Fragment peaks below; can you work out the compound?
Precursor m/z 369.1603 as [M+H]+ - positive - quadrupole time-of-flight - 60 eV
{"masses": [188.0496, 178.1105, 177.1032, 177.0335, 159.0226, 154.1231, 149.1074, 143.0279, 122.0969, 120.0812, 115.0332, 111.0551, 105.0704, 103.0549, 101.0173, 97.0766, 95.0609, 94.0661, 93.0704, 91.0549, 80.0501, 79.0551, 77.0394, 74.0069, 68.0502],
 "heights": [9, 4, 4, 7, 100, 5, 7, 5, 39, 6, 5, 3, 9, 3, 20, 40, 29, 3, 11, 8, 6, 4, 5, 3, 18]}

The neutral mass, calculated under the [M+H]+ assumption, is 369.1603 - 1.0073 = 368.1530 Da.
Candidate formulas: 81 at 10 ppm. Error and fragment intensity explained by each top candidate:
C13H25FN4O5S +0.1 ppm, 98%
C12H23F2N6O3P -1.9 ppm, 97%
C16H24N4O4S +3.3 ppm, 100%
C14H21FN8OS -3.5 ppm, 98%
Taking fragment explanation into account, C16H24N4O4S ranks highest (+3.3 ppm; RDBE 7).
Fragment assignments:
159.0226 C5H7N2O2S+, loss of C11H18N2O2
122.0969 C8H12N+, loss of C8H13N3O4S
105.0704 C8H9+, loss of C8H16N4O4S
101.0173 C3H5N2S+, loss of C13H20N2O4
97.0766 C5H9N2+, loss of C11H16N2O4S
95.0609 C5H7N2+, loss of C11H18N2O4S
93.0704 C7H9+, loss of C9H16N4O4S
The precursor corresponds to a C16H24N4O4S species with structure COC1C2CC3CN(C(=O)CNS(=O)(=O)c4cn(C)c(C)n4)C1C3C2.
Record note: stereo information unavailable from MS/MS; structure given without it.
